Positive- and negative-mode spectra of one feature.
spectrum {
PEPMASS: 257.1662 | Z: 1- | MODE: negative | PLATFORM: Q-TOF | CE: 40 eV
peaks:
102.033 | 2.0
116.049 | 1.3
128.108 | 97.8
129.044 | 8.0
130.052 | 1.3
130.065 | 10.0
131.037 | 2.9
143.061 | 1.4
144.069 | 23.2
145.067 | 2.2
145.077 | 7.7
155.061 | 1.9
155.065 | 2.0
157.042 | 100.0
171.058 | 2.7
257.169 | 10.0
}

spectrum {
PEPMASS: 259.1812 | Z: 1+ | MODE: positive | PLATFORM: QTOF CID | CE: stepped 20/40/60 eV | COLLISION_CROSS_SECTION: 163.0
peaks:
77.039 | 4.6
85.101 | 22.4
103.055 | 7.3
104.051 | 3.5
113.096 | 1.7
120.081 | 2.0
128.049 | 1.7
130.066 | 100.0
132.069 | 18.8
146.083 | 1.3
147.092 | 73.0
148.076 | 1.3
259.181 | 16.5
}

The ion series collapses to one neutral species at 258.1735 from 257.1662 as [M-H]-, 258.1739 from 259.1812 as [M+H]+.
Formula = C16H22N2O
Fragments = from the [M-H]- precursor, 157.042 C9H5N2O-; 144.069 C9H8N2-; 130.065 C9H8N-; 129.044 C8H5N2-; 128.108 C7H14NO-
Smiles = Cc1[nH]c2ccccc2c1NC(=O)C(C)C(C)(C)C
Name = 2,3,3-trimethyl-N-(2-methyl-1H-indol-3-yl)butanamide
